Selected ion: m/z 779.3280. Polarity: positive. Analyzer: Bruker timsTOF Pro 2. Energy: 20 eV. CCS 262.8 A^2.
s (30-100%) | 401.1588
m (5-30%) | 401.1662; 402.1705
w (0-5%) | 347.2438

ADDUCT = [2M+Na]+
FORMULA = C21H22N4O3
PRECURSOR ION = C42H44N8NaO6+
FRAGMENTS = 401.1588 C21H22N4NaO3+
